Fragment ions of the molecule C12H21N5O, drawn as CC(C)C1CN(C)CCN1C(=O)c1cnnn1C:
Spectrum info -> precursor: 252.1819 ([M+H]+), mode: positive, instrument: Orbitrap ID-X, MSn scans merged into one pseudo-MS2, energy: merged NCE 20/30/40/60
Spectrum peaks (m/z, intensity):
42.034 ... 392, 56.049 ... 313, 70.029 ... 473, 82.028 ... 563, 97.076 ... 308, 112.112 ... 697, 113.071 ... 999, 123.055 ... 412, 140.131 ... 444, 143.154 ... 741, 169.134 ... 690, 252.182 ... 766
